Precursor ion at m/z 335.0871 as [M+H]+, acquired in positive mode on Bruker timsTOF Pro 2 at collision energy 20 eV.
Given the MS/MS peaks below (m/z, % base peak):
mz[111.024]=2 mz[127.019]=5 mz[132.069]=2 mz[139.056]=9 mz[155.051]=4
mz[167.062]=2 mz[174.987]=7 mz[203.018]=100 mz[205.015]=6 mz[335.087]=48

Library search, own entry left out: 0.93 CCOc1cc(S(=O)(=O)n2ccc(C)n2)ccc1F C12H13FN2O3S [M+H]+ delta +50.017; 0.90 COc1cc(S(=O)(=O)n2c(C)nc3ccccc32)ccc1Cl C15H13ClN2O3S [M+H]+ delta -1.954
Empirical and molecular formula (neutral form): C16H15FN2O3S
Annotated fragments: 203.018 C8H8FO3S+; 174.987 C6H4FO3S+; 139.056 C8H8FO+
Calc. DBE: 10
Elucidated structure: CCOc1cc(S(=O)(=O)n2c(C)nc3ccccc32)ccc1F
